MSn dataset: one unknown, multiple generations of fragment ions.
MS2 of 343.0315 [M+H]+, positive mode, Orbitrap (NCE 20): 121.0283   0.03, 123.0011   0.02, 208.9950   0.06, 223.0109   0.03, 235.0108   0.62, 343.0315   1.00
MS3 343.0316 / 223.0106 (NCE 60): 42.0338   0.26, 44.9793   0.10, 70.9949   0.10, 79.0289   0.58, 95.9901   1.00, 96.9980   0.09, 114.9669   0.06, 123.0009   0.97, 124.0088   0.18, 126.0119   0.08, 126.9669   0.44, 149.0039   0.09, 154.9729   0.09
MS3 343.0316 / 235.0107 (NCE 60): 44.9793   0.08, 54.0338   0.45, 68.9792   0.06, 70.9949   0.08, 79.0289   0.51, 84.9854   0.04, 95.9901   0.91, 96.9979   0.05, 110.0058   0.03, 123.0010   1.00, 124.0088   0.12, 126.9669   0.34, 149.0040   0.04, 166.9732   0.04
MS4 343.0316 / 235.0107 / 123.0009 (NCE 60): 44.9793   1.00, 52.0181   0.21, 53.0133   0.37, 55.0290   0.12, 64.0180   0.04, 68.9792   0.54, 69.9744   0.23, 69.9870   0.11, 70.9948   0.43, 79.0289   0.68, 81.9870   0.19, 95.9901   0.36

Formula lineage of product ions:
C15H11N4O2S2+, minus C7H4O2 gives C8H7N4S2+
C15H11N4O2S2+, minus C6H4O2 gives C9H7N4S2+
What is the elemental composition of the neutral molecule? C15H10N4O2S2
Connectivity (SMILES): c1cccc2c1OCC(c1nnc3sc(-c4cccs4)nn13)O2
